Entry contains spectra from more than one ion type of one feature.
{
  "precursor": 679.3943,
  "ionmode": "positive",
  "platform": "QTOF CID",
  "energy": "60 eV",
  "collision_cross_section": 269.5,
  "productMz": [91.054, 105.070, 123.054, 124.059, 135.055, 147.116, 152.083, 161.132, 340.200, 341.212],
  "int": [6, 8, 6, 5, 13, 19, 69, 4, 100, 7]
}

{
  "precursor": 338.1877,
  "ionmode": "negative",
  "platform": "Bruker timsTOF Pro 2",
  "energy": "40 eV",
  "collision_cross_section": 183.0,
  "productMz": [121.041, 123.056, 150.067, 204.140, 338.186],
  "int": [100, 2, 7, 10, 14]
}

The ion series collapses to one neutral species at 339.1935 from 679.3943 as [2M+H]+; 339.1950 from 338.1877 as [M-H]-.
Question: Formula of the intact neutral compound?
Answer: C20H25N3O2
Question: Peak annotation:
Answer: from the [2M+H]+ precursor, 340.200 C20H26N3O2+; 152.083 C7H10N3O+; 147.116 C11H15+; 135.055 C7H7N2O+; 105.070 C8H9+
Question: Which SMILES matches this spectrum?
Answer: CC(C)Cc1ccc(CCC(=O)N2CCc3nc[nH]c(=O)c3C2)cc1
